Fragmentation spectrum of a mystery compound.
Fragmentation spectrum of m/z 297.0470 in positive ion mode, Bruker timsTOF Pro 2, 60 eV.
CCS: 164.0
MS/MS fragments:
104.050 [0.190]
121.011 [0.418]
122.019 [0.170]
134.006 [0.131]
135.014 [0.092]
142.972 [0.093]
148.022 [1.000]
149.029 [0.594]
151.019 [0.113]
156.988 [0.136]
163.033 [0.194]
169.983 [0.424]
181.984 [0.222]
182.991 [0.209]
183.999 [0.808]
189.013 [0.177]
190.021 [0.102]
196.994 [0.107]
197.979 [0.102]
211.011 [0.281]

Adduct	[M+H]+
Formula	C13H13ClN2O2S
Groups	amide, benzene ring, thiazole, aryl chloride
Smiles	Cc1ccc(Cl)c2sc(NC(=O)C3(C)COC3)nc12
Name	N-(7-chloro-4-methyl-1,3-benzothiazol-2-yl)-3-methyloxetane-3-carboxamide
